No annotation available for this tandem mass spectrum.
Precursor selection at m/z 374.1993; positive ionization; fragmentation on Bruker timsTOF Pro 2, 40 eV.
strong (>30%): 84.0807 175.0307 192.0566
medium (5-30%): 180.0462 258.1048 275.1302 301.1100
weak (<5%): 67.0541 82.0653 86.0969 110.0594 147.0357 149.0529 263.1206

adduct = [M+H]+
formula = C19H24FN5O2
smiles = CC(C)(C)NC(=O)N1CCC(NC(=O)c2cc3nccnc3cc2F)CC1
